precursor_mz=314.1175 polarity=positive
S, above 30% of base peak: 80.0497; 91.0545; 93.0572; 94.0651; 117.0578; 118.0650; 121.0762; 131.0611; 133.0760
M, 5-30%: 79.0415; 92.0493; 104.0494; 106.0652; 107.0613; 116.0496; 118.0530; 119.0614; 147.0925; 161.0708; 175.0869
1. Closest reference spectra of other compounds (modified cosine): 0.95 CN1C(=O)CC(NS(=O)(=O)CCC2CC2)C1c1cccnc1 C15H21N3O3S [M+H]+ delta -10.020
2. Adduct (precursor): [M+H]+
3. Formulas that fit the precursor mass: C13H19N3O4S (+1.9 ppm), C14H15N7S (-2.4 ppm), C16H16ClN5 (+2.6 ppm), C11H21FNO6P (+3.7 ppm); 46 CHNOPSFCl formulas within 10 ppm
4. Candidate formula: C13H19N3O4S
5. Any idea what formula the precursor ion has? C13H20N3O4S+
6. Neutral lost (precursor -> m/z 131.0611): C5H13NO4S
7. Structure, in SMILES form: COCCS(=O)(=O)NC1CC(=O)N(C)C1c1cccnc1
8. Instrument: Bruker timsTOF Pro 2
9. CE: 60 eV
10. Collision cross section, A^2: 172.1
